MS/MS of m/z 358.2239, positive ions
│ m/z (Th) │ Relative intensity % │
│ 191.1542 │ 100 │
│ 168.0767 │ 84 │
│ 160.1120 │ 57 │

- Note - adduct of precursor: [M+H]+
- Molecular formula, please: C19H27N5O2
- Identify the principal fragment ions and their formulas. 191.1542 C12H19N2+, 168.0767 C7H10N3O2+, 160.1120 C11H14N+
- Mass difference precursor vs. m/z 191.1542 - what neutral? C7H9N3O2
- Propose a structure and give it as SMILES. N(C(=O)N(C)C1CCCN(c2ccccc2)C1)c1ccn(CCOC)n1
- Which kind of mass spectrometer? Orbitrap ID-X
- CE: 20% (normalized)
